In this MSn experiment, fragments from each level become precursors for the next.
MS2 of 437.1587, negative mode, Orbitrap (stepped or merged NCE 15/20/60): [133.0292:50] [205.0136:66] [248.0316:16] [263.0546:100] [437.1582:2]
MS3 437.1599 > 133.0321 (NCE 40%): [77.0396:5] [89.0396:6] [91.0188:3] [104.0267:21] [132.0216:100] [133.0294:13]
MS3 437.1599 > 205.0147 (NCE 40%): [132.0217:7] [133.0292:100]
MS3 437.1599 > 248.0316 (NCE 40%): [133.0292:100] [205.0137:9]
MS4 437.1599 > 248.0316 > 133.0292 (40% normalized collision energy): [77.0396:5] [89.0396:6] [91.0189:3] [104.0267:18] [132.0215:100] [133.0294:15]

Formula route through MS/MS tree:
C25H25O7- -(C13H17O)-> C12H8O6- -(C4H3O4)-> C8H5O2-
Adduct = [M-H]-
Formula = C25H26O7
Smiles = COC(=O)C1(Cc2ccc(O)c(CC=C(C)C)c2)OC(=O)C(OC)=C1c1ccc(O)cc1
Name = 2-O-methylbutyrolactone I
